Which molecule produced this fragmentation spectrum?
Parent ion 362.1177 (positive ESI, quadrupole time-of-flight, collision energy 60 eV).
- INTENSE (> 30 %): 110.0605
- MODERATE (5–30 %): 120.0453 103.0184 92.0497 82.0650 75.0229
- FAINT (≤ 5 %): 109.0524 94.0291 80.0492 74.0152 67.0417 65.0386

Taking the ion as [M+H]+, the neutral mass is 362.1177 - 1.0073 = 361.1104 Da.
Of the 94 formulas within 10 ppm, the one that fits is C17H19N3O4S (+2.2 ppm, RDBE 10).
Fragment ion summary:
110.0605 C6H8NO+, loss of C11H12N2O3S
103.0184 C7H3O+, loss of C10H17N3O3S
92.0497 C6H6N+, loss of C11H14N2O4S
82.0650 C5H8N+, loss of C12H12N2O4S
75.0229 C6H3+, loss of C11H17N3O4S
Suggested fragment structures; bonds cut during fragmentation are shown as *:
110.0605 *Oc1cccnc1C
103.0184 *C(=O)c1cccc(*)c1
92.0497 *c1cccnc1C
75.0229 *c1cccc(*)c1
Structure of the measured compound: 3-({3-[(2-methylpyridin-3-yl)oxy]pyrrolidin-1-yl}sulfonyl)benzamide, C17H19N3O4S, Cc1ncccc1OC1CCN(S(=O)(=O)c2cccc(C(N)=O)c2)C1.
